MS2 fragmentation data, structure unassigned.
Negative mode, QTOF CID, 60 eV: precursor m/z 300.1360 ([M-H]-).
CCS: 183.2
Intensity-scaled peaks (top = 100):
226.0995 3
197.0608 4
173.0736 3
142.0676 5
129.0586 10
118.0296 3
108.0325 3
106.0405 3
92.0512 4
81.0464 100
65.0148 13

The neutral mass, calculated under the [M-H]- assumption, is 300.1360 + 1.0073 = 301.1433 Da.
Taking C16H19N3O3 from the 31 candidates at 10 ppm (+2.1 ppm error, RDBE 9).
Main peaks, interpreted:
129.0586 C9H7N-, loss of C7H11N2O3
118.0296 C7H4NO-, loss of C9H14N2O2
92.0512 C6H6N-, loss of C10H12N2O3
81.0464 C4H5N2-, loss of C12H13NO3
65.0148 C3HN2-, loss of C13H17NO3
Substructure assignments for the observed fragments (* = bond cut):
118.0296 *C(=O)Nc1ccc(*)cc1
92.0512 *Nc1ccc(*)cc1
81.0464 *c1cc(C)n[nH]1
65.0148 *c1cc(*)[nH]n1
The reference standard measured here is ethyl 3-[4-(3-methyl-1H-pyrazole-5-amido)phenyl]propanoate, C16H19N3O3, CCOC(=O)CCc1ccc(NC(=O)c2cc(C)n[nH]2)cc1.
